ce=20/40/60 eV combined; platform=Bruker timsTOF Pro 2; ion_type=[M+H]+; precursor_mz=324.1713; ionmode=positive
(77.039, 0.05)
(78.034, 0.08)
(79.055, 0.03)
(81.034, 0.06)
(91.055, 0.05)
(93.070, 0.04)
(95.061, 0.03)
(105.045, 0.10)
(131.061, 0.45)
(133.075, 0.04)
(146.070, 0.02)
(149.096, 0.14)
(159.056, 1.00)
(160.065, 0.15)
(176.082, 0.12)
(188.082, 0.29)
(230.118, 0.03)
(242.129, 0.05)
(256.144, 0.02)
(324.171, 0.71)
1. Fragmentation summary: 188.082 C10H10N3O+, 159.056 C9H7N2O+, 131.061 C8H7N2+
2. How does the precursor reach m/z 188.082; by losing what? C9H12O
3. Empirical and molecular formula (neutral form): C19H21N3O2
4. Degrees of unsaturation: 11
5. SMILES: CC1CCN(Cc2cc(=O)n3ccccc3n2)C(c2ccco2)C1
6. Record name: 2-{[2-(furan-2-yl)-4-methylpiperidin-1-yl]methyl}-4H-pyrido[1,2-a]pyrimidin-4-one
